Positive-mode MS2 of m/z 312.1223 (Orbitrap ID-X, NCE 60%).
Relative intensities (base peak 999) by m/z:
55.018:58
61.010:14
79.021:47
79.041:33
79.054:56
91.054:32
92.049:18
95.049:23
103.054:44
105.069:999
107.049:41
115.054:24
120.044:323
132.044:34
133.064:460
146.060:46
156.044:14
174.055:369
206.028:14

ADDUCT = [M+H]+
PRECURSOR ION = C18H18NO4+
FORMULA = C18H17NO4
CLASS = Benzenoids > Benzene and substituted derivatives
SMILES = c1cccc2c1CC(C(=O)Nc1ccccc1C(=O)OC)CO2
